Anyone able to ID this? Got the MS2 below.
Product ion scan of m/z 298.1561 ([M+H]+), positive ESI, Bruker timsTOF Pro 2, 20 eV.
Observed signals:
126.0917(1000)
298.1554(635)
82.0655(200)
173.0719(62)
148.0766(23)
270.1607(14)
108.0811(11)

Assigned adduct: [M+H]+. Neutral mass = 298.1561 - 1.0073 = 297.1488 Da.
Q: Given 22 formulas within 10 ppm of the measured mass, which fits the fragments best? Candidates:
C15H24NO3P -1.9 ppm, 100%
C17H19N3O2 +3.7 ppm, 100%
C10H16FN9O +8.9 ppm, 100%
Fragments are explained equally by C17H19N3O2 and C15H24NO3P; identified formula C17H19N3O2 (+3.7 ppm, RDBE 10).
The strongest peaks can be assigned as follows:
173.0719 C10H9N2O+, loss of C7H11NO
82.0655 C5H8N+, loss of C12H12N2O2
Portions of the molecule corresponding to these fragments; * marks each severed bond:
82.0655 *C1CNCC1C
Conclusion: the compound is Cc1ccc2oc(-c3noc(CC4CNCC4C)n3)cc2c1, formula C17H19N3O2.
